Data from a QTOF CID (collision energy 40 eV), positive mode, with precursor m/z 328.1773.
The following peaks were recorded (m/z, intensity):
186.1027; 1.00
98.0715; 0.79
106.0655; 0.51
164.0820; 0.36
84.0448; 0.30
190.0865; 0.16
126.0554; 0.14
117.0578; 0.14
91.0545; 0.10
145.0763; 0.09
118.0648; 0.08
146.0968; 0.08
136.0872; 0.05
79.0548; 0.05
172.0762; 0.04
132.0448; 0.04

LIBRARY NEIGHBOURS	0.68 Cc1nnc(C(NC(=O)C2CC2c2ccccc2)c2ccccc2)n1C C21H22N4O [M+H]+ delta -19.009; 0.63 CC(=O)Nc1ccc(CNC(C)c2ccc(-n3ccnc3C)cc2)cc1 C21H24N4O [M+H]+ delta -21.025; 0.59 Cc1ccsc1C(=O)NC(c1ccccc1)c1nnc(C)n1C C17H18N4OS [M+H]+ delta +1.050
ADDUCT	[M+H]+
CANDIDATE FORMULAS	C17H21N5O2 (+1.5 ppm), C17H29NOS2 (+3.0 ppm), C12H27FN3O4P (-7.0 ppm); 30 CHNOPSFCl formulas within 10 ppm
FORMULA	C17H21N5O2
FRAGMENTS	186.1027 C11H12N3+; 164.0820 C8H10N3O+; 106.0655 C7H8N+; 98.0715 C4H8N3+; 84.0448 C4H6NO+
DIAGNOSTIC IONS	91.0545 = benzyl/tropylium
GROUPS	amide; benzene ring
SMILES	CC(=O)N1CC(C(=O)NC(c2ccccc2)c2nnc(C)n2C)C1
